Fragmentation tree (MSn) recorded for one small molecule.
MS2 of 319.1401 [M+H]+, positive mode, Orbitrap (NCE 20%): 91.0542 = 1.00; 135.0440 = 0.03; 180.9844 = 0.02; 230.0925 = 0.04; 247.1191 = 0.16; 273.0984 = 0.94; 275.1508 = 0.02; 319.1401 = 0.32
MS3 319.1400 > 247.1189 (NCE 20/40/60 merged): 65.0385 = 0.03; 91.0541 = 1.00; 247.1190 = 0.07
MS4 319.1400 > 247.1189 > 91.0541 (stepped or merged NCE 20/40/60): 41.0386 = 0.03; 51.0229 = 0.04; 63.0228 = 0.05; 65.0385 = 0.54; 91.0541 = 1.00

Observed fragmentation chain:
C15H19N4O4+ -(C3H4O2)-> C12H15N4O2+ -(C5H8N4O2)-> C7H7+
What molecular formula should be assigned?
C15H18N4O4
Chemical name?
ethyl 6-amino-1-benzyl-2,4-dioxo-1,2,3,4-tetrahydro-5-pyrimidinyl(methyl)carbamate
Compound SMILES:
CCOC(=O)N(C)c1c(N)n(Cc2ccccc2)c(=O)[nH]c1=O
